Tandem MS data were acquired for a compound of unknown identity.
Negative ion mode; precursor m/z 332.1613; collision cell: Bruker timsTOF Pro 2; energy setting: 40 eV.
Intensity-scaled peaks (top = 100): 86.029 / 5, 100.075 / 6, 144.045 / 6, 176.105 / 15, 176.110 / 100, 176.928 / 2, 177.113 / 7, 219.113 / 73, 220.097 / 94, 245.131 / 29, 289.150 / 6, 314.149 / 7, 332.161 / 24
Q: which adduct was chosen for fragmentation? [M-H]-
Assigned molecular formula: C17H23N3O4
Predicted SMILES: CC(C)(C)C(=O)Nc1cccc(C(=O)N2CCOC(C(N)=O)C2)c1
